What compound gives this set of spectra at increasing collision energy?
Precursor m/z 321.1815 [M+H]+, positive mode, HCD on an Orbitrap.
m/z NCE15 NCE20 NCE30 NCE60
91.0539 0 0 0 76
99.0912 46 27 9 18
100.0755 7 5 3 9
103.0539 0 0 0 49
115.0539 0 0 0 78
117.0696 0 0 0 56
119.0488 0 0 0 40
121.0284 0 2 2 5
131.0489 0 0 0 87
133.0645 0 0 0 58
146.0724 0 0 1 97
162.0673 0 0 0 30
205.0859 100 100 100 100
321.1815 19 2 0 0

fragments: 205.0859 C12H13O3+, 162.0673 C10H10O2+, 146.0724 C10H10O+, 133.0645 C9H9O+, 131.0489 C9H7O+, 119.0488 C8H7O+, 117.0696 C9H9+, 115.0539 C9H7+
formula: C17H24N2O4
smiles: C=CCc1cc(C(=O)NCCCC(=O)NC)cc(OC)c1OC
